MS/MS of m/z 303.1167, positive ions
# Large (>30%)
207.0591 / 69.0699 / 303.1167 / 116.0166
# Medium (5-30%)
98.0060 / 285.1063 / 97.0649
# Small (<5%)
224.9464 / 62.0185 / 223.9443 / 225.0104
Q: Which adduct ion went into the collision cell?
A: [M+H]+
Q: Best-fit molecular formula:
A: C16H18N2O2S
Q: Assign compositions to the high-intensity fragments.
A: 207.0591 C10H11N2OS+, 116.0166 C4H6NOS+, 69.0699 C5H9+
Q: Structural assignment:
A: O=C(Nc1cccc(OCc2cscn2)c1)C1CCCC1
Q: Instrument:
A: Orbitrap ID-X
Q: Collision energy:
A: NCE 20
